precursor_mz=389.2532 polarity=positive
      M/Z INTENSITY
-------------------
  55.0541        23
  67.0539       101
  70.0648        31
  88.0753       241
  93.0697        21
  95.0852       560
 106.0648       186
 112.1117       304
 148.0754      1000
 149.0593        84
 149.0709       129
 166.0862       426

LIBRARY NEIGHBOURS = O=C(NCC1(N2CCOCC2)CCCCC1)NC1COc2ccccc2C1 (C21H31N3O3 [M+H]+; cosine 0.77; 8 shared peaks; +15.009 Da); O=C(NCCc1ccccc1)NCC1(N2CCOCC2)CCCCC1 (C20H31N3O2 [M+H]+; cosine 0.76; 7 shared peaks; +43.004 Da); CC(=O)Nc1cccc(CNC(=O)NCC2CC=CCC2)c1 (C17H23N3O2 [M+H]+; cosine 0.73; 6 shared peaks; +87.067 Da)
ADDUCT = [M+H]+
CANDIDATE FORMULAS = C20H36O7 (-0.5 ppm), C21H35ClF2N2 (+0.6 ppm), C11H30F2N10O3 (-2.9 ppm), C21H32N4O3 (-3.9 ppm); 19 CHNOPSFCl formulas within 5 ppm
FORMULA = C21H32N4O3
FRAGMENTS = 166.0862 C9H12NO2+; 149.0709 C8H9N2O+; 148.0754 C9H10NO+; 112.1117 C7H14N+; 106.0648 C7H8N+; 95.0852 C7H11+; 88.0753 C4H10NO+; 67.0539 C5H7+
RDBE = 8
GROUPS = amide; tertiary amine; urea; benzene ring; morpholine
SMILES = CC(=O)Nc1cccc(CNC(=O)NCC2(N3CCOCC3)CCCCC2)c1
NAME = N-(3-{[({[1-(morpholin-4-yl)cyclohexyl]methyl}carbamoyl)amino]methyl}phenyl)acetamide
INSTRUMENT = Orbitrap ID-X
COLLISION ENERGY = 60% (normalized)
